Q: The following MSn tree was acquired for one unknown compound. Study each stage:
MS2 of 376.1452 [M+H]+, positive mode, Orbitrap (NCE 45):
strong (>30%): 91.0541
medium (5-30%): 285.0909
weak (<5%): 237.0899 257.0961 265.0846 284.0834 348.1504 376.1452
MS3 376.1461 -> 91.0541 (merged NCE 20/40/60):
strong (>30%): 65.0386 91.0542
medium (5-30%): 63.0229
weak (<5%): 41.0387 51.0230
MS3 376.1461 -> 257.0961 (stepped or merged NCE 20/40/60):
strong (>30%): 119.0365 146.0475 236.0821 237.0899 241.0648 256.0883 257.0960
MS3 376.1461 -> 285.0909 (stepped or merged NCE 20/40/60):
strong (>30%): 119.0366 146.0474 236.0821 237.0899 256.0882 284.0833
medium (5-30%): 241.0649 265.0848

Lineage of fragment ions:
C22H19FN3O2+ -(C15H12FN3O2)-> C7H7+
formula: C22H18FN3O2
class: Benzodiazines
smiles: Cc1cc(F)c(Nc2ncnc3cc(OCc4ccccc4)ccc23)cc1O
